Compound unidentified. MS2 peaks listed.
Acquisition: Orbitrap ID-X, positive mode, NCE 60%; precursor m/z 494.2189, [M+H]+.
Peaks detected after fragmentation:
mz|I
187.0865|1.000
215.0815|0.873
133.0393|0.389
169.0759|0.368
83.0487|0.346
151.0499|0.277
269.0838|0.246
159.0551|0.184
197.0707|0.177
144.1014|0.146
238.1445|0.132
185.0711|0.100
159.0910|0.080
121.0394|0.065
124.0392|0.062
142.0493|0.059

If [M+H]+ is correct, the neutral compound is 494.2189 - 1.0073 = 493.2116 Da.
116 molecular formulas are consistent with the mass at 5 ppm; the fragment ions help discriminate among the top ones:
C21H29ClFN9O2 -0.1 ppm, 100%
C20H29FN9O3P +0.2 ppm, 100%
C29H27N5O3 +0.5 ppm, 100%
C22H33ClN7O2P -1.1 ppm, 100%
C26H28FN5O4 -1.8 ppm, 100%
Coverage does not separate C26H28FN5O4 from C29H27N5O3; the formula is C26H28FN5O4 (-1.8 ppm, RDBE 15).
Identify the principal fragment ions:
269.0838 C14H10FN4O+, loss of C12H19NO3
197.0707 C12H9N2O+, loss of C14H20FN3O3
187.0865 C11H11N2O+, loss of C15H18FN3O3
185.0711 C11H9N2O+, loss of C15H20FN3O3
169.0759 C11H9N2+, loss of C15H20FN3O4
159.0910 C10H11N2+, loss of C16H18FN3O4
144.1014 C7H14NO2+, loss of C19H15FN4O2
124.0392 C6H6NO2+, loss of C20H23FN4O2
83.0487 C5H7O+, loss of C21H22FN5O3
Fragment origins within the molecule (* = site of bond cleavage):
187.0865 *C(=O)C1CCN(c2ncccc2*)CC1
185.0711 *C(=O)C1CCN(c2ncccc2*)CC1
159.0910 *c1cccnc1N1CCC(*)CC1
144.1014 *N1CCC2(CC1)OCCO2
Annotation: O=C(C1CCN(c2ncccc2-c2nc(-c3cccc(F)c3)no2)CC1)N1CCC2(CC1)OCCO2, C26H28FN5O4
